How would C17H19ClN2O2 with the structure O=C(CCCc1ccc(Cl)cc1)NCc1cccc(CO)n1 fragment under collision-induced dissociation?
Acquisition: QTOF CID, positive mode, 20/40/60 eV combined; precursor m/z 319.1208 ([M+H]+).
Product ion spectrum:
Mass,norm. int.
77.039,23.1
79.055,20.2
80.051,14.8
92.050,9.2
93.058,15.2
94.065,14.2
121.077,42.1
122.061,35.0
125.016,74.9
127.055,9.7
128.063,16.0
139.087,86.9
181.042,11.3
301.110,17.0
319.121,100.0
